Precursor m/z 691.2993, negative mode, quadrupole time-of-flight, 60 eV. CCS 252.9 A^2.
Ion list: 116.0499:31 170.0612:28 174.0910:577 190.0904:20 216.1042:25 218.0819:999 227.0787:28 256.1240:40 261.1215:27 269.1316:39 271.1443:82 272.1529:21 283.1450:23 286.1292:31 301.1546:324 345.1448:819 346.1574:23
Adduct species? [2M-H]-
Determine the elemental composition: C18H22N2O5
Annotated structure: COCCn1cc(C(=O)N2CCOC(CC(=O)O)C2)c2ccccc21
